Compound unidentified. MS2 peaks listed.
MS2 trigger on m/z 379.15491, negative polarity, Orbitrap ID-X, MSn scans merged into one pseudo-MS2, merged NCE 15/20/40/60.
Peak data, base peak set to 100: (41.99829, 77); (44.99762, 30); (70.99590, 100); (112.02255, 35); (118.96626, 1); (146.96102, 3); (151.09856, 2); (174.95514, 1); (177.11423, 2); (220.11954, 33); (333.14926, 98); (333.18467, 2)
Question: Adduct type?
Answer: [M+HCOO]-
Question: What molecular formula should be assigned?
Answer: C15H22N6OS
Question: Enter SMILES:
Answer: CCNc1cc(NCCNC(=O)c2sc(C)nc2C)nc(C)n1
